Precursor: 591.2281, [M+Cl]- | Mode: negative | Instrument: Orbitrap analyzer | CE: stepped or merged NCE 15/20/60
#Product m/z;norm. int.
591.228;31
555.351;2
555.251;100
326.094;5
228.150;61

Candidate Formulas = C21H40N4O13 (-0.9 ppm), C31H33FN6O3 (-2.0 ppm), C20H38F2N8O6S (-2.9 ppm), C24H39ClFN8O2P (-3.4 ppm); 200 CHNOPSFCl formulas within 5 ppm
Formula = C31H33FN6O3
Fragments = 555.251 C31H32FN6O3-; 228.150 C14H18N3-
Smiles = Cc1ccc(-n2nc(C(C)(C)C)cc2NC(=O)NCc2cc(F)ccc2Oc2ccc3c(cnn3CCO)c2)cc1
Name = Pexmetinib
